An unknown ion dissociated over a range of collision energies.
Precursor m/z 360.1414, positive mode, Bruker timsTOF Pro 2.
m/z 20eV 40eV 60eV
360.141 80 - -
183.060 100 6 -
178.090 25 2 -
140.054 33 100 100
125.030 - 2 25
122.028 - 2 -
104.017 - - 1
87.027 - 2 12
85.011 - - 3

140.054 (C7H10NS+) becomes the base peak at high energy, while 183.060 (C8H11N2OS+) holds that role at low energy.
ADDUCT	[M+H]+
FRAGMENTS	183.060 C8H11N2OS+, 178.090 C7H16NO2S+, 140.054 C7H10NS+, 125.030 C6H7NS+, 87.027 C4H7S+
FORMULA	C15H25N3O3S2
SMILES	CCc1cnc(C(C)NC(=O)N2CCC(C)(C)S(=O)(=O)CC2)s1
NAME	N-[1-(5-ethyl-1,3-thiazol-2-yl)ethyl]-7,7-dimethyl-1,1-dioxo-1lambda6,4-thiazepane-4-carboxamide
